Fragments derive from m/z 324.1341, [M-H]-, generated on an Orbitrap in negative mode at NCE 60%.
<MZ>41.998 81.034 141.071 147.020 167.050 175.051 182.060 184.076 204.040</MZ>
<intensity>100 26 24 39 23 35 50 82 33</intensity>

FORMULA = C18H19N3O3
CLASS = Pyridines and derivatives / Pyridinecarboxylic acids and derivatives
SMILES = c1(C(=O)NC2CC2)cc(C(=O)NC)c(=O)n(Cc2ccccc2)c1
